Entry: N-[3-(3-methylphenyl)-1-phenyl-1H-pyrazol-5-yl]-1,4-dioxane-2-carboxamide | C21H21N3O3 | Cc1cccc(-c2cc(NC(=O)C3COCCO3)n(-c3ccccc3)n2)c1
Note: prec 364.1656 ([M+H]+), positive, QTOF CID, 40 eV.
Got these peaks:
|MZ|relative abundance|label|
|:---|:---|:---|
|87.0444|3|C4H7O2+|
|93.0576|3||
|106.0656|3||
|118.0661|3||
|133.0770|6||
|209.1077|5||
|233.1080|5|C16H13N2+|
|250.1343|100|C16H16N3+|
|274.1345|9|C18H16N3+|
|276.1145|76|C17H14N3O+|
|336.1712|21|C20H22N3O2+|
|364.1664|18|C21H22N3O3+|
